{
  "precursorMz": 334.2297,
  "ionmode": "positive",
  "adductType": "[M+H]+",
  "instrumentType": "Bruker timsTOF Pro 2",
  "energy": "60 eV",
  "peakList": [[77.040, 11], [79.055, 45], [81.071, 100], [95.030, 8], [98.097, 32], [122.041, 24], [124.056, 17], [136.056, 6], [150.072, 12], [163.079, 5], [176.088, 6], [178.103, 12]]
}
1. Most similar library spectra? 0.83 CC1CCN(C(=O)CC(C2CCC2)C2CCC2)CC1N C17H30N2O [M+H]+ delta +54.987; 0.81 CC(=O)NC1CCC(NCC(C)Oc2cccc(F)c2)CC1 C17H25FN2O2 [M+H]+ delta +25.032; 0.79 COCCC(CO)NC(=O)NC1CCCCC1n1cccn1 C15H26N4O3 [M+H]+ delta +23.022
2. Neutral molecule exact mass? 333.2216
3. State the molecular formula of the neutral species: C19H28FN3O
4. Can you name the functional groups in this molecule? amide, secondary amine, aniline nitrogen, benzene ring, pyrrolidine, aryl fluoride
5. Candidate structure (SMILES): CC(=O)NC1CCC(NCC2CCN(c3ccc(F)cc3)C2)CC1
